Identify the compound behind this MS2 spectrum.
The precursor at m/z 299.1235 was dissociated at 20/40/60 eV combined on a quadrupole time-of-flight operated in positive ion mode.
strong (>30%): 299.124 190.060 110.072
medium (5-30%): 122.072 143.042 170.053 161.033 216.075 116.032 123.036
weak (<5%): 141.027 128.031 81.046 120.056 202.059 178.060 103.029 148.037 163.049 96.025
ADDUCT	[M+H]+
FORMULA	C12H13F3N6
SMILES	Cc1cc(C(F)(F)F)nc(N2CC(c3n[nH]c(C)n3)C2)n1
